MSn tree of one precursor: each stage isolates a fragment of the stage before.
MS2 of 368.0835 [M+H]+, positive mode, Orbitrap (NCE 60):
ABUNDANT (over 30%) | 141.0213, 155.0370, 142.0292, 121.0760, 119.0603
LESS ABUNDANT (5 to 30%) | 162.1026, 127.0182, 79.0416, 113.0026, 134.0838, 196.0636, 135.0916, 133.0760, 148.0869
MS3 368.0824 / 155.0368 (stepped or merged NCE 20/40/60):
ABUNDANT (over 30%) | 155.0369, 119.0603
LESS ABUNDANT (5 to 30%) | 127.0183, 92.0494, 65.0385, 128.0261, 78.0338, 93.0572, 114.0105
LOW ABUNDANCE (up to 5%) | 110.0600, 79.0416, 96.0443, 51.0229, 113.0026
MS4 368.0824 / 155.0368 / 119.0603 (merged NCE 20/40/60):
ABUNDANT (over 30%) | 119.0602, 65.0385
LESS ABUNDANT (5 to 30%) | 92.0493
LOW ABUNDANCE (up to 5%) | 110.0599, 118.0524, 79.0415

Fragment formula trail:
C16H19ClN3O3S+, minus C9H11NO3S gives C7H8ClN2+, minus ClH gives C7H7N2+
Q: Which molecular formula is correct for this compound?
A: C16H18ClN3O3S
Q: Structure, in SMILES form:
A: COc1ccc(S(=O)(=O)N2CCN(c3ccncc3Cl)CC2)cc1
Q: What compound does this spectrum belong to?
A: 1-(3-chloropyridin-4-yl)-4-(4-methoxybenzenesulfonyl)piperazine
